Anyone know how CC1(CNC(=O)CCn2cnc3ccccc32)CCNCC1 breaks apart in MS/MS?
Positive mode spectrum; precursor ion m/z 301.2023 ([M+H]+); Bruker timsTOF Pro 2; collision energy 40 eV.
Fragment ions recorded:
• (83.087,6) <C6H11+>
• (84.082,3) <C5H10N+>
• (110.097,5) <C7H12N+>
• (112.113,100) <C7H14N+>
• (119.061,7) <C7H7N2+>
• (173.072,8) <C10H9N2O+>
• (183.150,8) <C10H19N2O+>
• (301.204,10) <C17H25N4O+>
CCS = 165.6
